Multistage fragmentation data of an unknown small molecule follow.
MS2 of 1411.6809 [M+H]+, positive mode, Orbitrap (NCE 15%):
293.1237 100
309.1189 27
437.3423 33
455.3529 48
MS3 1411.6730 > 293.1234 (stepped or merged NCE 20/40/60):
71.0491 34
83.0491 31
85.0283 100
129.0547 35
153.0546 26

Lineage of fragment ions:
C66H107O32+ -(C54H86O24)-> C12H21O8+
{"formula": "C66H106O32", "class": "Terpene glycosides", "smiles": "CC1OC(OC2C(C)OC(OC3C(OC(=O)C45CCC(C)(C)CC4C4=CCC6C7(C)CCC(OC8OC(C(=O)O)C(O)C(O)C8OC8OC(CO)C(O)C(OC9OC(C)C(O)C(O)C9O)C8O)C(C)(CO)C7CCC6(C)C4(C)CC5)OC(CO)C(O)C3O)C(O)C2O)C(O)C(O)C1O"}
